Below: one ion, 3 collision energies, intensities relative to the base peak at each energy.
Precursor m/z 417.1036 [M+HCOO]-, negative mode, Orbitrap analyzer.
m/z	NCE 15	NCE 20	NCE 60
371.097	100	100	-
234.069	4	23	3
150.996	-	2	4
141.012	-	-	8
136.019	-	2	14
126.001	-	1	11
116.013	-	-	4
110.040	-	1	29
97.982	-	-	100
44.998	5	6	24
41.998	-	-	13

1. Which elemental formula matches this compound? C18H17FN4O2S
2. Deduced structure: O=C(Nc1ccc(F)cc1)N1CCC(c2nnc(-c3ccco3)s2)CC1
